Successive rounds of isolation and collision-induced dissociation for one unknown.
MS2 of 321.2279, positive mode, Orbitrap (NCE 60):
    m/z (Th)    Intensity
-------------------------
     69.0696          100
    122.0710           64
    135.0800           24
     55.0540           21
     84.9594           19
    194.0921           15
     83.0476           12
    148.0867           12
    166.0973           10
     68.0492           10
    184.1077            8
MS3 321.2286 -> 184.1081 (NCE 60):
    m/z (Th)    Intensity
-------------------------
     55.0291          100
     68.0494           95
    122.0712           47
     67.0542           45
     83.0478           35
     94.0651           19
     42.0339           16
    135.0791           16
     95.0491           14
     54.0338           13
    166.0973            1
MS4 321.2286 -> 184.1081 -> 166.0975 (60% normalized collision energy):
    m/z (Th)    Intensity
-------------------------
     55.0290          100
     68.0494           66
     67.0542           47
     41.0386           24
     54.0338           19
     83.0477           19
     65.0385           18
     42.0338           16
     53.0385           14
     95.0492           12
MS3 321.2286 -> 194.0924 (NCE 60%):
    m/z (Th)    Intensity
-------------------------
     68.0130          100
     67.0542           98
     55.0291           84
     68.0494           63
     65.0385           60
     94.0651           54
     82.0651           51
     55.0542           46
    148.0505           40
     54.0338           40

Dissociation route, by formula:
C17H29N4O2+ -(C8H17N)-> C9H12N3O2+
1. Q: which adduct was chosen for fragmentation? [M+H]+
2. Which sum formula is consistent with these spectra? C17H28N4O2
3. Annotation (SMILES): O=C(Cc1nc(C2CCOCC2)n[nH]1)NCCCC1CCCC1
